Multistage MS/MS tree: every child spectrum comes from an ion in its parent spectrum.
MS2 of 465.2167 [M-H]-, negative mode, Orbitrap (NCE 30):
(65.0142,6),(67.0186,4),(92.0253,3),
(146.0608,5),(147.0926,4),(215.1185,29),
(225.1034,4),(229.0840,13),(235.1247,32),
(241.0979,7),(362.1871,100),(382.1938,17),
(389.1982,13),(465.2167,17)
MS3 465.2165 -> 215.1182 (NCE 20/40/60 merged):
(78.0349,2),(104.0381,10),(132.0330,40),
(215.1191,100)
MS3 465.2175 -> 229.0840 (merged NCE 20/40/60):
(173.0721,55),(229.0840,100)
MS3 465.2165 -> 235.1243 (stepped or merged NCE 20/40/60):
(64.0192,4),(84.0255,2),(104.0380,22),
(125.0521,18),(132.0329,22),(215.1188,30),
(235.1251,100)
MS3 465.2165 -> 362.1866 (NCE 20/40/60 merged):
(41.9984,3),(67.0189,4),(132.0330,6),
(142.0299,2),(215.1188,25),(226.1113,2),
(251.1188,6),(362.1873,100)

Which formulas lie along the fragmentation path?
C23H26FN8O2- -(C13H17FN2O)-> C10H9N6O-
C23H26FN8O2- -(C7H11FN6O2)-> C16H15N2-
{"formula": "C23H27FN8O2", "smiles": "O=C(Nc1ccc(F)c(NC(=O)C2CCCCC2)c1)C1CCN(c2ccc3nnnn3n2)CC1"}
